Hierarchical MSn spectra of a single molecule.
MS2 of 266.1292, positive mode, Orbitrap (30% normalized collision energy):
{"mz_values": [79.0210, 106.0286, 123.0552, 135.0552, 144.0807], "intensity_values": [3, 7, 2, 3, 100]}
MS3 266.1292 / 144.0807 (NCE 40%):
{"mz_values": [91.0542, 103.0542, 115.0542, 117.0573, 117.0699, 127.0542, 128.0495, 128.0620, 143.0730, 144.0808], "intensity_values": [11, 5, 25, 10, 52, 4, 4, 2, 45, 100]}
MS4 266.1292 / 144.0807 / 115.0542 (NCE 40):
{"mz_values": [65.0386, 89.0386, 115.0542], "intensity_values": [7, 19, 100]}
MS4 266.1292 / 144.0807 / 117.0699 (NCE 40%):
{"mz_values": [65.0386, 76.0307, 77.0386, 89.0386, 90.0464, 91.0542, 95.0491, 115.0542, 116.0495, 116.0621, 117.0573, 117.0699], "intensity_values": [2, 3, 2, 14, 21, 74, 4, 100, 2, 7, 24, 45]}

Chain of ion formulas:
C16H16N3O+, minus C6H6N2O gives C10H10N+, minus CH3N gives C9H7+
C16H16N3O+, minus C6H6N2O gives C10H10N+, minus CHN gives C9H9+
How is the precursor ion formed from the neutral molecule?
[M+H]+
Formula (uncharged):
C16H15N3O
To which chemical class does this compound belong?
Organoheterocyclic compounds > Indoles and derivatives > Indoles
Proposed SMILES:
O=C(NCCc1c[nH]c2ccccc12)c1cccnc1
Molecule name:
Nicotredole
